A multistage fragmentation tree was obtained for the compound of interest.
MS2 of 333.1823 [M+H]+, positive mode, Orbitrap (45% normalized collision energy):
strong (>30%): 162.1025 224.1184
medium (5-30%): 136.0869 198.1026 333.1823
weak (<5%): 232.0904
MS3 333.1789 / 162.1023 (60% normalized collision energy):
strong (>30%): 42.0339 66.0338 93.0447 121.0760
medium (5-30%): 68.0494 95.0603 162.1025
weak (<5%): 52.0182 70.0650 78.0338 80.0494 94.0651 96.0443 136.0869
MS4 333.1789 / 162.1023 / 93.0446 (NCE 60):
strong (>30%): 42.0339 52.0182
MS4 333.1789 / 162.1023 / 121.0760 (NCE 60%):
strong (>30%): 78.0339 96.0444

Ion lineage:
C19H21N6+, minus C10H9N3 gives C9H12N3+, minus C4H7N gives C5H5N2+
C19H21N6+, minus C10H9N3 gives C9H12N3+, minus C2H3N gives C7H9N2+
From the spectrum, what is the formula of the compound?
C19H20N6
In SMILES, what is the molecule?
Cc1nccc(N2CCN(c3cc(-c4ccccc4)ncn3)CC2)n1
